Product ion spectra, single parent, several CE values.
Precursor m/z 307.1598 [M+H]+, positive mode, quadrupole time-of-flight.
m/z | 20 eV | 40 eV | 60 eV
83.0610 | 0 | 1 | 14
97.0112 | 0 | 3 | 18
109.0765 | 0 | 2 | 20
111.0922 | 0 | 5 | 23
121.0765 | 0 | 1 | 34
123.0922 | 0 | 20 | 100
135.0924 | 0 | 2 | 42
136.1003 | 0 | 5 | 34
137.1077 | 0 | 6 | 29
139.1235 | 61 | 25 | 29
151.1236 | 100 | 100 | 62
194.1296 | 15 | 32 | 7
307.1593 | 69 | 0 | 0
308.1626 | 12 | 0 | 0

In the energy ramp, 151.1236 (C9H15N2+) starts as the base peak and 123.0922 (C7H11N2+) ends as it.
{"fragments": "194.1296 C10H16N3O+; 151.1236 C9H15N2+; 139.1235 C8H15N2+; 137.1077 C8H13N2+; 136.1003 C8H12N2+; 135.0924 C8H11N2+; 123.0922 C7H11N2+; 121.0765 C7H9N2+", "formula": "C15H22N4OS", "smiles": "CCc1nn(C)c(CC)c1CNC(=O)NCc1cccs1"}
